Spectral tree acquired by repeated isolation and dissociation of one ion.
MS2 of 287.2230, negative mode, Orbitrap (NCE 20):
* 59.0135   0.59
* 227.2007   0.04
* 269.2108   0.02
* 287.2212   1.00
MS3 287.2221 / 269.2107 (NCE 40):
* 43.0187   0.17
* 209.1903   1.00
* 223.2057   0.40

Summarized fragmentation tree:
C16H31O4-, minus H2O gives C16H29O3-
Q: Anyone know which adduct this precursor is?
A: [M-H]-
Q: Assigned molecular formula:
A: C16H32O4
Q: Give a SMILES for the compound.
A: CC(O)CCCCCCCCCCCC(O)CC(=O)O
Q: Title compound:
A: 3,15-dihydroxyhexadecanoic acid
